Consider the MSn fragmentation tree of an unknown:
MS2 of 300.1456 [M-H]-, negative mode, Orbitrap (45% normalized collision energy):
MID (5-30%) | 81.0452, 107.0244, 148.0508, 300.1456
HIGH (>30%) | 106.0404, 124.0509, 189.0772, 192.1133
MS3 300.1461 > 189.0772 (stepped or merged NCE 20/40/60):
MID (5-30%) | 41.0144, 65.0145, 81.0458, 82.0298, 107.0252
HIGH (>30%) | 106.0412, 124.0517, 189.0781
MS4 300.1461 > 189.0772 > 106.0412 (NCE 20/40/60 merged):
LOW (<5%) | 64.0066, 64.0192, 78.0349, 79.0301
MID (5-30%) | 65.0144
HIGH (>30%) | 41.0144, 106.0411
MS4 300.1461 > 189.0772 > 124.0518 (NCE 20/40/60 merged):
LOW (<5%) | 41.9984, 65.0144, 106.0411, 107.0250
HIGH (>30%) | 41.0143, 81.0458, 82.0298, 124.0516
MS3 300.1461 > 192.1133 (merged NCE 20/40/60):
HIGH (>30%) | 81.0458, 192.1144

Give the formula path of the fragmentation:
C15H18N5O2- -(C6H9NO)-> C9H9N4O- -(C4H5NO)-> C5H4N3-
C15H18N5O2- -(C6H9NO)-> C9H9N4O- -(C4H3N)-> C5H6N3O-
C15H18N5O2- -(C5H4N2O)-> C10H14N3O-
- Neutral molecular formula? C15H19N5O2
- Which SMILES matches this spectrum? Cc1cc(=O)nc(-n2ncc(C(=O)NC3CCCC3)c2C)[nH]1
